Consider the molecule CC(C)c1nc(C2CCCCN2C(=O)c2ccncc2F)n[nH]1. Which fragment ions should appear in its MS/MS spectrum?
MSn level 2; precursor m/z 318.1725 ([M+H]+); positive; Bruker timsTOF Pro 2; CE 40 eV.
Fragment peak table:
strong (>30%): 124.020 178.134
medium (5-30%): 92.049 96.025 109.076 112.087 124.087 136.087 150.103 162.103 163.111 166.134 176.119 318.172
weak (<5%): 70.065 97.076 98.040 138.103 193.077 207.093
